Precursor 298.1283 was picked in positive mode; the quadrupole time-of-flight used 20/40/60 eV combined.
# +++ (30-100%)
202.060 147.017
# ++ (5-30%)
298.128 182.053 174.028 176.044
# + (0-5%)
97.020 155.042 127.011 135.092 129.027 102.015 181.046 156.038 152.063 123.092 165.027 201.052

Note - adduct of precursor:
[M+H]+
Formula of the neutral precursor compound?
C13H14F3N5
Structure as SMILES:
Cc1cc(C)n(C2CN(c3nccc(C(F)(F)F)n3)C2)n1
